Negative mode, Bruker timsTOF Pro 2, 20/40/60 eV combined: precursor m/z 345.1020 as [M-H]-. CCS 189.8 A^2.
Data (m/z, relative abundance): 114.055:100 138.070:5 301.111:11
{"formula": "C16H18N4O3S", "precursor_ion": "C16H17N4O3S-", "neutral_losses": "CO2 (carbon dioxide) to 301.111", "smiles": "Cc1ccc(Cc2nnc(NC(=O)N3CCC(C(=O)O)C3)s2)cc1"}
